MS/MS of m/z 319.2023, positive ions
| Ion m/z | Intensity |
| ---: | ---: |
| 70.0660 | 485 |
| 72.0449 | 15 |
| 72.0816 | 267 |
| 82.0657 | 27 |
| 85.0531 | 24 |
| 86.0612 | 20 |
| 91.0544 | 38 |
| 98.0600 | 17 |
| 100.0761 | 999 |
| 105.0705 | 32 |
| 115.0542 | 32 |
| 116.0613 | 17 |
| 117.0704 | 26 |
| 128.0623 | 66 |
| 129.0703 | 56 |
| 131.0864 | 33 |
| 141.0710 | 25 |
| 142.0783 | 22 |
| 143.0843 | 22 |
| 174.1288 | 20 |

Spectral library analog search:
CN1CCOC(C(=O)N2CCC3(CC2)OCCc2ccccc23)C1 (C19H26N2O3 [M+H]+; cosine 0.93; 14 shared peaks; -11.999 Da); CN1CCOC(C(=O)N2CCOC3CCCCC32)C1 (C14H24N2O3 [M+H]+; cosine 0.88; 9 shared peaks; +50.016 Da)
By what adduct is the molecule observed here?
[M+H]+
What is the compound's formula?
C18H26N2O3
Assigned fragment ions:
100.0761 C5H10NO+, 72.0816 C4H10N+, 70.0660 C4H8N+
Hallmark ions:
100.0761 = methylene-morpholinium; 91.0544 = benzyl/tropylium
RDB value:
7
Canonical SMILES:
CN1CCOC(C(=O)N2CCC(c3ccccc3CO)CC2)C1
Name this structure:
{2-[1-(4-methylmorpholine-2-carbonyl)piperidin-4-yl]phenyl}methanol
Instrument:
Bruker timsTOF Pro 2
Collision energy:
60 eV
Collision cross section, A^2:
182.0
